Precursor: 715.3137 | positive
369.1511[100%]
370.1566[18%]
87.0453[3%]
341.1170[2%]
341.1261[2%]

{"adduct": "[2M+Na]+", "formula": "C15H21F3N4O2", "precursor_ion": "C30H42F6N8NaO4+", "smiles": "O=C(CNCC(F)(F)F)N1CCCCC1c1nnc(C2CCC2)o1", "instrument": "Bruker timsTOF Pro 2", "collision_energy": "60 eV", "ccs": "252.5"}
